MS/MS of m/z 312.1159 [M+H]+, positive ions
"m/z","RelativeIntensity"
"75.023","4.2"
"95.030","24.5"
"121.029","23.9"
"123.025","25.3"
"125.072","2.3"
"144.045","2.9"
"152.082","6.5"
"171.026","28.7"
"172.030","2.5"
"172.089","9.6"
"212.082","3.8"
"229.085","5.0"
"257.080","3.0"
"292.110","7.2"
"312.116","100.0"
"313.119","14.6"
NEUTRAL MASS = 311.1081
CANDIDATE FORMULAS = C9H18F5N3OS (-1.4 ppm), C14H15F2N3O3 (+1.5 ppm), C9H19ClFN7S (-2.9 ppm), C10H14FN9S (+3.0 ppm), C9H16ClF2N7O (+4.3 ppm); 38 CHNOPSFCl formulas within 10 ppm
FORMULA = C14H15F2N3O3
RDBE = 8
SMILES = COc1c(NC(=O)c2ccccc2OC(F)F)c(C)nn1C
NAME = 2-(difluoromethoxy)-N-(5-methoxy-1,3-dimethyl-1H-pyrazol-4-yl)benzamide
INSTRUMENT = Bruker timsTOF Pro 2
COLLISION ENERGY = stepped 20/40/60 eV
CCS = 168.5
